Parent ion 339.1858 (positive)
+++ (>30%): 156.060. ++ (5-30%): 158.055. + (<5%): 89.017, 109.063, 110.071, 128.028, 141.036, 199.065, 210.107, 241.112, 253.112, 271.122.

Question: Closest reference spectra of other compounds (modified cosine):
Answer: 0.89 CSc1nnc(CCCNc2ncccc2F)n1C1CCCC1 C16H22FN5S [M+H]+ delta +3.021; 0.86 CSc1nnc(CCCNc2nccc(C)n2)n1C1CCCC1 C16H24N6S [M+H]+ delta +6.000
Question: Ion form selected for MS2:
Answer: [M+H]+
Question: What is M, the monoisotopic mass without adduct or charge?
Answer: 338.1776
Question: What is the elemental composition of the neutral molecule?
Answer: C16H26N4O2S
Question: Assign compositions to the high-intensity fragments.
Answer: 271.122 C11H19N4O2S+, 210.107 C10H16N3S+, 199.065 C7H11N4OS+, 156.060 C6H10N3S+
Question: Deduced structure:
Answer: CSc1nnc(CCCNC(=O)C2(C)COC2)n1C1CCCC1
Question: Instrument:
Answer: Bruker timsTOF Pro 2
Question: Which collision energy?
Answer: 40 eV
Question: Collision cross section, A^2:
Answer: 186.2
